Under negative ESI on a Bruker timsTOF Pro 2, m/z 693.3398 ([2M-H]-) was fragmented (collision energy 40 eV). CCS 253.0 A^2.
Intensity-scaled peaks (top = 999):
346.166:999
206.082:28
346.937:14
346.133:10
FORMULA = C19H25NO5
FRAGMENTS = 346.166 C19H24NO5-
SMILES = COc1ccc2c(c1)CC(C(=O)NCC1(C(=O)O)CCCCC1)CO2
